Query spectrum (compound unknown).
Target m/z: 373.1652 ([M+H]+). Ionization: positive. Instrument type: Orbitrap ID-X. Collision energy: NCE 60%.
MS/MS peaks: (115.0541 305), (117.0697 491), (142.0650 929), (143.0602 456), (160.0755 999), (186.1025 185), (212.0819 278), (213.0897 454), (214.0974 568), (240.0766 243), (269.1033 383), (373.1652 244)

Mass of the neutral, [M+H]+ basis: 373.1652 - 1.0073 = 372.1579 Da
Within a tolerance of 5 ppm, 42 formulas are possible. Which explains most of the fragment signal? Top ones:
C12H18F2N10O2 -0.8 ppm, 95%
C22H20N4O2 -1.9 ppm, 100%
C13H22FN8O2P -2.2 ppm, 95%
C15H17FN10O +2.3 ppm, 88%
C14H22ClFN8O -2.7 ppm, 89%
Result: C22H20N4O2 explains the most MS/MS signal at -1.9 ppm, RDBE 15.
Subformula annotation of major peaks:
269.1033 C14H13N4O2+, loss of C8H8
214.0974 C12H12N3O+, loss of C10H9NO
212.0819 C12H10N3O+, loss of C10H11NO
160.0755 C10H10NO+, loss of C12H11N3O
142.0650 C10H8N+, loss of C12H13N3O2
117.0697 C9H9+, loss of C13H12N4O2
115.0541 C9H7+, loss of C13H14N4O2
Portions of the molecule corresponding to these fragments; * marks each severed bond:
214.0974 *c1cc2c(=O)n3cc(C)ccc3nc2n1C
212.0819 *c1cc2c(=O)n3cc(C)ccc3nc2n1C
160.0755 *C(=O)N1CCc2ccccc2C1
117.0697 *CCc1ccccc1C*
The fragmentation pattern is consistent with Cc1ccc2nc3c(cc(C(=O)N4CCc5ccccc5C4)n3C)c(=O)n2c1, formula C22H20N4O2.
